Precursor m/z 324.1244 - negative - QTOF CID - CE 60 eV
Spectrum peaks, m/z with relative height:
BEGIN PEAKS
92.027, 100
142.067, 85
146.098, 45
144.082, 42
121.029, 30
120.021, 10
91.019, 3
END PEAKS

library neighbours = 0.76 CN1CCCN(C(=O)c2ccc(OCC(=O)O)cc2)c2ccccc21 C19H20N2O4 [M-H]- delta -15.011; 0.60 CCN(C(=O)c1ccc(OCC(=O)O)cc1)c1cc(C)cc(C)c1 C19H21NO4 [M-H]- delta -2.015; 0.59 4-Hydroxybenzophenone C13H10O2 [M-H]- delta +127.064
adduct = [M-H]-
candidate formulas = C19H19NO4 (+0.8 ppm), C11H20F5NO4 (+1.3 ppm), C12H16F5N5 (-2.8 ppm), C14H28ClNOS2 (+4.9 ppm), C17H24FNS2 (-5.4 ppm); 46 CHNOPSFCl formulas within 10 ppm
formula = C19H19NO4
rdbe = 11
smiles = O(CC(=O)O)c1ccc(C(=O)N2CCCc3c(C)cccc32)cc1
